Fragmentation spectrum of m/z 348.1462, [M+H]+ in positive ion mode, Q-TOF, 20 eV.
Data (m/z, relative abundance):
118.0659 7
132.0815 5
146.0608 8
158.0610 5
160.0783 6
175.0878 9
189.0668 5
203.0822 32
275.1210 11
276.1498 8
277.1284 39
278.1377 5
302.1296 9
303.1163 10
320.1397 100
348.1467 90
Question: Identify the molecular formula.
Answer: C19H17N5O2
Question: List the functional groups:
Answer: amide, lactam, benzene ring
Question: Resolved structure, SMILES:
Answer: Cc1cccc(-n2cc(C(=O)N3CCNC(=O)c4ccccc43)nn2)c1
